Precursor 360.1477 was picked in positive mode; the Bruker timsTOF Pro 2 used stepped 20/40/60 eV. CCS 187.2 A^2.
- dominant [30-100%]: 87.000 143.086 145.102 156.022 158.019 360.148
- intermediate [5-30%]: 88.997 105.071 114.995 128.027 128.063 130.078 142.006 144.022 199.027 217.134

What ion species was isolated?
[M+H]+
Give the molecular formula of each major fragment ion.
199.027 C8H8ClN2O2+; 156.022 C7H7ClNO+; 145.102 C11H13+; 144.022 C6H7ClNO+; 143.086 C11H11+
What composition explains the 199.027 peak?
C8H8ClN2O2+
Loss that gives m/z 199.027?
C11H15N
Molecular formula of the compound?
C19H22ClN3O2
From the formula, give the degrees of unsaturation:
10
Functional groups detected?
methoxy; urea; benzene ring; pyridine; aryl chloride
Proposed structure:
COc1ncc(CNC(=O)N2CC(Cc3cccc(C)c3)C2)cc1Cl
